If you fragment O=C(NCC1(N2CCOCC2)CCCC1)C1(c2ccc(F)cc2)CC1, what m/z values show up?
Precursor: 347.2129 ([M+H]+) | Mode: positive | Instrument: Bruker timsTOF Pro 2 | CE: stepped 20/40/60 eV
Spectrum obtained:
88.077 = 0.13 C4H10NO+ / 109.046 = 0.11 C7H6F+ / 115.055 = 0.20 / 133.046 = 0.10 C9H6F+ / 135.061 = 1.00 C9H8F+ / 163.056 = 0.11 C10H8FO+ / 260.145 = 0.65 C16H19FNO+ / 347.213 = 0.90 C20H28FN2O2+
